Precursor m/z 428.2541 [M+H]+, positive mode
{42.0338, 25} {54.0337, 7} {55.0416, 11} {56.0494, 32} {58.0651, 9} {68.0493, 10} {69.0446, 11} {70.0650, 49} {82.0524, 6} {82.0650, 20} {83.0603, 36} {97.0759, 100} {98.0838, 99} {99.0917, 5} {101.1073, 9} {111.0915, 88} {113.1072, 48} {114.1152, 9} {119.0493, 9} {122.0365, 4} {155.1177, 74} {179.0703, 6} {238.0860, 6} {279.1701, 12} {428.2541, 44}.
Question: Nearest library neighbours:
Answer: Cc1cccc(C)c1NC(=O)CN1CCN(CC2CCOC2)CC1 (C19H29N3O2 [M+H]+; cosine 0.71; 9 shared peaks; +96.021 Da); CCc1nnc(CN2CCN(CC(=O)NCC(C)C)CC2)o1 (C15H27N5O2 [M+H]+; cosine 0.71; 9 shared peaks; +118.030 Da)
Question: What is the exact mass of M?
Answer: 427.2471
Question: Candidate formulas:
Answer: C24H33N3O4 (-0.7 ppm), C19H33F4N3O3 (+2.4 ppm), C25H34FN3S (+2.5 ppm), C25H29N7 (-3.8 ppm), C23H38ClNO4 (-4.9 ppm); 35 CHNOPSFCl formulas within 5 ppm
Question: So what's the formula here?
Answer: C24H33N3O4
Question: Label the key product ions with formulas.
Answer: 155.1177 C8H15N2O+, 113.1072 C6H13N2+, 111.0915 C6H11N2+, 98.0838 C5H10N2+, 97.0759 C5H9N2+, 83.0603 C4H7N2+, 70.0650 C4H8N+, 56.0494 C3H6N+
Question: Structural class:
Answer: Benzenoids > Phenol ethers > Anisoles
Question: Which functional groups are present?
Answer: amide; alcohol; methoxy; tertiary amine; benzene ring; piperazine
Question: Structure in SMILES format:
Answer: COc1ccccc1OCC(O)CN1CCN(CC(=O)Nc2c(C)cccc2C)CC1
Question: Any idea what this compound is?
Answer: ranolazine
Question: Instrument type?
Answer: Orbitrap ID-X, MSn scans merged into one pseudo-MS2
Question: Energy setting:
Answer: NCE 20/40/45/60 merged
